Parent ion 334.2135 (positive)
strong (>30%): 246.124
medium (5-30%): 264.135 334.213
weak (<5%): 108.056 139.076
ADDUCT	[M+H]+
NEUTRAL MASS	333.2052
FORMULA	C18H27N3O3
GROUPS	carboxylic acid, amide, pyrazole
SMILES	CCC(CC)n1nc(C)cc1C(=O)NC1CC2CCC1(C(=O)O)C2
INSTRUMENT	Bruker timsTOF Pro 2
COLLISION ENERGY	20 eV
CCS	184.7
